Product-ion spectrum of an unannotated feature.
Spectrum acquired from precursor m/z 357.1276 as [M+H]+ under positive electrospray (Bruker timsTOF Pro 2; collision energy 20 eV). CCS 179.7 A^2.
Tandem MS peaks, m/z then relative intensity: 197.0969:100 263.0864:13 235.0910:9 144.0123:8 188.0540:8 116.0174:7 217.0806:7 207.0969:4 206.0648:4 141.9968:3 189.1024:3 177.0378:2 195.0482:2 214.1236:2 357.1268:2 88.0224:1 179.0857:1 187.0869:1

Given [M+H]+, one obtains M = 357.1276 - 1.0073 = 356.1203 Da.
Against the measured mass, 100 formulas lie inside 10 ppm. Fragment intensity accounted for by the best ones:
C10H22FN6O3PS +2.1 ppm, 99%
C19H20N2O3S +2.4 ppm, 98%
C9H18F2N8O3S +3.5 ppm, 100%
C10H25N6O2PS2 -4.2 ppm, 99%
Tied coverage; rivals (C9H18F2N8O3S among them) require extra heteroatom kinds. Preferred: C19H20N2O3S, +2.4 ppm, RDBE 11.
The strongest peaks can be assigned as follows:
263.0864 C13H15N2O2S+, loss of C6H6O
235.0910 C12H15N2OS+, loss of C7H6O2
217.0806 C12H13N2S+, loss of C7H8O3
207.0969 C11H15N2S+, loss of C8H6O3
206.0648 C11H12NOS+, loss of C8H9NO2
197.0969 C14H13O+, loss of C5H8N2O2S
144.0123 C5H6NO2S+, loss of C14H15NO
141.9968 C5H4NO2S+, loss of C14H17NO
116.0174 C4H6NOS+, loss of C15H15NO2
Explained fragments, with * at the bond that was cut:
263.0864 *Cc1cccc(CNC(=O)CN2CSCC2=O)c1
197.0969 *Cc1cccc(COc2ccccc2)c1
144.0123 *C(=O)CN1CSCC1=O
141.9968 *C(=O)CN1CSCC1=O
Note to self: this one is c1ccc(CNC(=O)CN2CSCC2=O)cc1COc1ccccc1, C19H20N2O3S.
